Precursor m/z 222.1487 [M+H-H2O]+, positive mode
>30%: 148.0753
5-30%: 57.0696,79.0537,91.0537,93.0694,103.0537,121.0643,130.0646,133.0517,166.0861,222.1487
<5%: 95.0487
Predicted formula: C13H21NO3. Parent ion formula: C13H20NO2+. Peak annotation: 166.0861 C9H12NO2+, 148.0753 C9H10NO+, 121.0643 C8H9O+. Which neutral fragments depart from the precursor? C4H8 (butene) to 166.0861. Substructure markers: 91.0537 = benzyl/tropylium, 57.0696 = butyl cation. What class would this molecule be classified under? Benzenoids > Benzene and substituted derivatives > Benzyl alcohols. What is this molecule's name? Salbutamol. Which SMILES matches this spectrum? CC(C)(C)NCC(O)c1ccc(O)c(CO)c1. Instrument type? Orbitrap ID-X. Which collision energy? NCE 20/30/60 merged.
